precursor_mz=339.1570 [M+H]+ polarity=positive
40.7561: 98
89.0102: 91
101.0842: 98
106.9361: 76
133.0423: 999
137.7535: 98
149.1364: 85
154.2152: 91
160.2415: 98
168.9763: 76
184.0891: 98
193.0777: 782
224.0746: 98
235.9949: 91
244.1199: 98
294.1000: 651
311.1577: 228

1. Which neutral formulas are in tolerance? C15H27ClO6 (+0.3 ppm), C17H18N6O2 (+1.8 ppm), C13H26N2O6S (-4.2 ppm), C13H24ClFN4O3 (-7.0 ppm); 56 CHNOPSFCl formulas within 10 ppm
2. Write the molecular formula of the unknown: C17H18N6O2
3. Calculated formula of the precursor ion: C17H19N6O2+
4. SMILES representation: C(=O)(Nc1cc(C(=O)NCC)ccc1C)c1cnc2c(c1)nnn2C
5. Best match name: N-[5-(ethylcarbamoyl)-2-methylphenyl]-3-methyl-3H-[1,2,3]triazolo[4,5-b]pyridine-6-carboxamide
6. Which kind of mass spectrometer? Bruker timsTOF Pro 2
7. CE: stepped 20/40/60 eV
8. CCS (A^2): 203.9
